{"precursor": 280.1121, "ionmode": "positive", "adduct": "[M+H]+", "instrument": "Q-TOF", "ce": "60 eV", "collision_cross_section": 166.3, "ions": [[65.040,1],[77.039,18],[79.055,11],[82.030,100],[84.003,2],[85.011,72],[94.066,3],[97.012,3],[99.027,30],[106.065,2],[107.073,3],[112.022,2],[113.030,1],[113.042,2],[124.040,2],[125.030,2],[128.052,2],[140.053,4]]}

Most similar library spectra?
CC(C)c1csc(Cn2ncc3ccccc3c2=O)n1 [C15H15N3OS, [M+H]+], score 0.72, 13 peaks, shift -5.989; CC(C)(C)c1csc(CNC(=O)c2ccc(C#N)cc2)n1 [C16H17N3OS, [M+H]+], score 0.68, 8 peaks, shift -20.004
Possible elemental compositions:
C13H17N3O2S (+2.4 ppm), C10H15F2N3O4 (+6.3 ppm), C15H18ClNO2 (+7.9 ppm); 24 CHNOPSFCl formulas within 10 ppm
Write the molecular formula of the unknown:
C13H17N3O2S
Molecular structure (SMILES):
Cc1noc(C)c1C(=O)NCc1nc(C(C)C)cs1
Can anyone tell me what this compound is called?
3,5-dimethyl-N-{[4-(propan-2-yl)-1,3-thiazol-2-yl]methyl}-1,2-oxazole-4-carboxamide
